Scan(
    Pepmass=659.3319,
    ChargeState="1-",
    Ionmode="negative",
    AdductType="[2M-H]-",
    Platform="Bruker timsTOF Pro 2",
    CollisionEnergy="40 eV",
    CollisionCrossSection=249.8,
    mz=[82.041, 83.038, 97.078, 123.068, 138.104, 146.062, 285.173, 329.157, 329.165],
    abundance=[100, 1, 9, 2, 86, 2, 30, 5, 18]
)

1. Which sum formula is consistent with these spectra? C17H22N4O3
2. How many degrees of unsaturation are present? 9
3. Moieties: carboxylic acid; tertiary amine; benzene ring
4. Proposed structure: CC(C)Cn1ncnc1CN1CCOc2ccccc2C1C(=O)O
5. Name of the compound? 4-{[1-(2-methylpropyl)-1H-1,2,4-triazol-5-yl]methyl}-2,3,4,5-tetrahydro-1,4-benzoxazepine-5-carboxylic acid
